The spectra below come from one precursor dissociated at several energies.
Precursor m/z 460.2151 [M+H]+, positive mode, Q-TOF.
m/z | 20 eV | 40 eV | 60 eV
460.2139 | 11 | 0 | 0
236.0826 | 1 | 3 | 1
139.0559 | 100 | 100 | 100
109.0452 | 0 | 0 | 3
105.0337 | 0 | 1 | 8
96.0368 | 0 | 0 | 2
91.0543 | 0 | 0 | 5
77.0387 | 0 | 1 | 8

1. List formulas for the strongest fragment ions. 139.0559 C8H8FO+
2. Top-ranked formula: C26H26FN5O2
3. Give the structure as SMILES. COc1ccc(CN2CCN(C(=O)c3cnc4c(cnn4Cc4ccccc4)c3)CC2)cc1F
